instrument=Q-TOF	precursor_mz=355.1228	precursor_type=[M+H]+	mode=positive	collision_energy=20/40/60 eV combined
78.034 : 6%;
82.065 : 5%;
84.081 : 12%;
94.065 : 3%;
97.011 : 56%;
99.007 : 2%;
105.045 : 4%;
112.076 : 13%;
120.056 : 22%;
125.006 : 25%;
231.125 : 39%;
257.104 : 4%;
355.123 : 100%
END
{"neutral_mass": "354.1150", "precursor_ion": "C18H19N4O2S+", "fragments": "231.125 C12H15N4O+; 125.006 C6H5OS+; 120.056 C6H6N3+; 112.076 C6H10NO+; 97.011 C5H5S+", "diagnostic_ions": "84.081 = tetrahydropyridinium (piperidine type)", "formula": "C18H18N4O2S", "rdbe": "12", "groups": "amide, pyridine, piperidine, thiophene", "name": "1-{4-[3-(pyridin-2-yl)-1,2,4-oxadiazol-5-yl]piperidin-1-yl}-2-(thiophen-2-yl)ethan-1-one", "smiles": "c1(CC(=O)N2CCC(c3nc(-c4ccccn4)no3)CC2)cccs1"}
